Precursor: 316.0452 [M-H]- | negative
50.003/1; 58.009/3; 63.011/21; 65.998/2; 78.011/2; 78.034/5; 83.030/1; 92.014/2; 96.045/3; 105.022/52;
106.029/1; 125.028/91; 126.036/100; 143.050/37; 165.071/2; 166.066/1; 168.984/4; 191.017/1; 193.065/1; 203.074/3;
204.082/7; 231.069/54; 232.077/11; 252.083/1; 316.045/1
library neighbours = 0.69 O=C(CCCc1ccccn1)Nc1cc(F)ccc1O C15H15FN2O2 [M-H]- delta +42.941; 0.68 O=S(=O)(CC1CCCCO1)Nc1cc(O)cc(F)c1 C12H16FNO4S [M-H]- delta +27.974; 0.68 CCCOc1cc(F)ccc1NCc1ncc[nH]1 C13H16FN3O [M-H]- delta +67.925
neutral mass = 317.0522
candidate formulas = C16H12FNO3S (+0.9 ppm), C11H15F4NOS2 (-2.0 ppm), C11H16ClN5S2 (-3.4 ppm), C9H16ClNO9 (+3.5 ppm), C13H10F3NO5 (+4.3 ppm); 33 CHNOPSFCl formulas within 5 ppm
formula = C16H12FNO3S
fragments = 126.036 C6H5FNO-, 105.022 C6H3NO-, 78.034 C5H4N-
smiles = O=S(=O)(Nc1cccc(O)c1F)c1cccc2ccccc12
instrument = Orbitrap ID-X
collision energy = 60% (normalized)
